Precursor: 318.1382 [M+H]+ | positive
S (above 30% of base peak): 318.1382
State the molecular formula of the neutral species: C15H19N5OS
MS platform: Orbitrap ID-X
Which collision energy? NCE 20%
